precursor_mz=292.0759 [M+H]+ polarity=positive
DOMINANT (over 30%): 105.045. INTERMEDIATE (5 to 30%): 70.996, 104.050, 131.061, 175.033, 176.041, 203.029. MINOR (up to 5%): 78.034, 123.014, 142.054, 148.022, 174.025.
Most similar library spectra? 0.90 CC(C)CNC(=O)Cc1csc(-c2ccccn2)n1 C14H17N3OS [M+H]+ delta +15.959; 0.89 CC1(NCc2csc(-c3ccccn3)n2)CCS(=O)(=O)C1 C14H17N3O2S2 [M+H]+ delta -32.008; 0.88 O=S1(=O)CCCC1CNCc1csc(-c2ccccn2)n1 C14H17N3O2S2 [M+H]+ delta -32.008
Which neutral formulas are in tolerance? C13H13N3O3S (+3.0 ppm), C9H12F2N5O2P (-3.6 ppm), C6H16ClFN5O3P (+7.9 ppm); 49 CHNOPSFCl formulas within 10 ppm
Identify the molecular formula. C13H13N3O3S
Peak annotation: 203.029 C10H7N2OS+, 176.041 C9H8N2S+, 175.033 C9H7N2S+, 174.025 C9H6N2S+, 78.034 C5H4N+
Neutral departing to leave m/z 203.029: C3H7NO2
What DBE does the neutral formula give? 9
Structural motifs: ester; amide; methoxy; pyridine; thiazole
Structure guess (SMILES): COC(=O)CNC(=O)Cc1csc(-c2cccnc2)n1
What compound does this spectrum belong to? methyl 2-{2-[2-(pyridin-3-yl)-1,3-thiazol-4-yl]acetamido}acetate
MS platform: Bruker timsTOF Pro 2
Which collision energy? 60 eV
CCS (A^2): 167.0
